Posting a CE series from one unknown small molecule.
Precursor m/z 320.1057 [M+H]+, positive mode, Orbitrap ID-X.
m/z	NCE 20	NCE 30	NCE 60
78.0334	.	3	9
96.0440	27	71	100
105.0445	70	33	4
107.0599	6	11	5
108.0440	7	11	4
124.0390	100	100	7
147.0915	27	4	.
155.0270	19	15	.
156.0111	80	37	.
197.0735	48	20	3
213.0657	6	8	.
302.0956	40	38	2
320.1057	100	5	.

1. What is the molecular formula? C15H17N3O3S
2. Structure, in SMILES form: CC(C)NS(=O)(=O)c1ccc(NC(=O)c2ccccn2)cc1
